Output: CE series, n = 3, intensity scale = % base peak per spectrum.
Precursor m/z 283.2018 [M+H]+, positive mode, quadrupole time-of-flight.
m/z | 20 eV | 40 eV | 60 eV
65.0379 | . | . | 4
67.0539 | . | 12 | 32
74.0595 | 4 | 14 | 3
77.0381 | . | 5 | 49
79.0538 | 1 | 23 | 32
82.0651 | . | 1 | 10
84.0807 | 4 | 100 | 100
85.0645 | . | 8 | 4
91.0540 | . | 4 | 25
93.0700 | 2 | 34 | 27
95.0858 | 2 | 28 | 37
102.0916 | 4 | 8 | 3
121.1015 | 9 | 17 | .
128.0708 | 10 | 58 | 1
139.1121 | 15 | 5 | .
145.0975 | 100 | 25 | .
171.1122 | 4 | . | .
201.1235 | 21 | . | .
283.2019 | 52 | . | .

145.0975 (C6H13N2O2+) dominates at low energy and 84.0807 (C5H10N+) at high energy.
Fragments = 201.1235 C9H17N2O3+; 145.0975 C6H13N2O2+; 139.1121 C9H15O+; 128.0708 C6H10NO2+; 121.1015 C9H13+; 95.0858 C7H11+; 93.0700 C7H9+; 91.0540 C7H7+
Formula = C15H26N2O3
Smiles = O=C(NC1CCOC2(CCCC2)C1)N1CCCC(O)C1
Name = 3-hydroxy-N-{6-oxaspiro[4.5]decan-9-yl}piperidine-1-carboxamide
